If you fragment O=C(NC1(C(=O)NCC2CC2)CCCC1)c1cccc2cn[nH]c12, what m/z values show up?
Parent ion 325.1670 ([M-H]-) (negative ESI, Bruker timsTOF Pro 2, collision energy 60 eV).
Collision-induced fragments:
mz_values: [90.035, 115.030, 117.046, 128.071, 142.041, 160.051]
intensity_values: [3, 16, 100, 11, 52, 4]
annotation: ["C6H4N-", "C7H3N2-", "C7H5N2-", null, "C8H4N3-", "C8H6N3O-"]
Collision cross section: 179.7
